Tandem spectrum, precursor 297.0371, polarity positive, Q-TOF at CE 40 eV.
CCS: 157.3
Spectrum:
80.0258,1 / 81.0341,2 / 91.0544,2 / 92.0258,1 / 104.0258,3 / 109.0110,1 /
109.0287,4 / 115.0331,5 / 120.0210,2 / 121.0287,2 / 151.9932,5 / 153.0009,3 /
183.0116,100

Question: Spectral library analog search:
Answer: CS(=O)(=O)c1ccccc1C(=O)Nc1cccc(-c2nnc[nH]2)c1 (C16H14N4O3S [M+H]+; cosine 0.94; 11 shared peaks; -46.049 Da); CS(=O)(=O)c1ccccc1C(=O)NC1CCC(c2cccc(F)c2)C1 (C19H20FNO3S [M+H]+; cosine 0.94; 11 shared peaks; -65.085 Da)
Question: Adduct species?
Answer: [M+H]+
Question: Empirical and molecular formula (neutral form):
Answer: C12H12N2O3S2
Question: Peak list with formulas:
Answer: 183.0116 C8H7O3S+, 151.9932 C7H4O2S+, 115.0331 C4H7N2S+
Question: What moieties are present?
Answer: sulfone; benzene ring; thiazole
Question: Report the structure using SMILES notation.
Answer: O=C(N=c1sccn1C)c1ccccc1S(C)(=O)=O
Question: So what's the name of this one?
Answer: 2-methanesulfonyl-N-(3-methyl-2,3-dihydro-1,3-thiazol-2-ylidene)benzamide
